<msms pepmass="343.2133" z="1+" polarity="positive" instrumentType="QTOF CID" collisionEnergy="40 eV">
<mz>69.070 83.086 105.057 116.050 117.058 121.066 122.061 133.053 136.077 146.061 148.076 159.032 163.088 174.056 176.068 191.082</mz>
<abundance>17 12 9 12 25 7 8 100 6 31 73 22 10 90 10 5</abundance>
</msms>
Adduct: [M+H]+
Formula: C19H26N4O2
Precursor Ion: C19H27N4O2+
Smiles: n1nn(-c2ccc(OC)cc2)cc1C(=O)NC1CCC(C)(C)CC1C
